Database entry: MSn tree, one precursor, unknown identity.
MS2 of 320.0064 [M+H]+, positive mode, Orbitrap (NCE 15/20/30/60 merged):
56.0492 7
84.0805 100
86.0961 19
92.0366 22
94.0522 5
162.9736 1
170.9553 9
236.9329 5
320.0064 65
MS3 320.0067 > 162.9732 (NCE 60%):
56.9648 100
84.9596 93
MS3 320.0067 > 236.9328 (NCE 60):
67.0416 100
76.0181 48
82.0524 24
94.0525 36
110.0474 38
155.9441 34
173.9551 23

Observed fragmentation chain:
C10H15BrN3O2S+ -(C5H9N)-> C5H6BrN2O2S+
- Anyone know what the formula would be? C10H14BrN3O2S
- Compound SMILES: Nc1ncc(Br)cc1S(=O)(=O)N1CCCCC1
